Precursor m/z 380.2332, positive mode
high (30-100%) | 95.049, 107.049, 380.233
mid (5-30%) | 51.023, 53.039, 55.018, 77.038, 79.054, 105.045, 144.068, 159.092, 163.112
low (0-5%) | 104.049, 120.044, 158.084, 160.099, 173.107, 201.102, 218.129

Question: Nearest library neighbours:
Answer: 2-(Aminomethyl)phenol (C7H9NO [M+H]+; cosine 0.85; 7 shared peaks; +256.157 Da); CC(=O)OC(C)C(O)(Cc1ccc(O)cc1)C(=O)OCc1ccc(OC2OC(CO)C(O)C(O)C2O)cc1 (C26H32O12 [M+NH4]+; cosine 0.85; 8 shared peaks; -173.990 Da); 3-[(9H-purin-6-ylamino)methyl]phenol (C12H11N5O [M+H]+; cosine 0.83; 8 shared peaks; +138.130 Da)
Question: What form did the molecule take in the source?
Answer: [M+H]+
Question: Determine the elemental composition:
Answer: C23H29N3O2
Question: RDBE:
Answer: 11
Question: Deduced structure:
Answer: CCCCOc1ccc(CNC(=O)CCc2ccc3nc(CC)[nH]c3c2)cc1
Question: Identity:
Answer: N-[(4-BUTOXYPHENYL)METHYL]-3-(2-ETHYL-1H-1,3-BENZODIAZOL-5-YL)PROPANAMIDE
Question: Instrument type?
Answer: Orbitrap ID-X, MSn scans merged into one pseudo-MS2
Question: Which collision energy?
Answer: NCE 20/40/45/60 merged
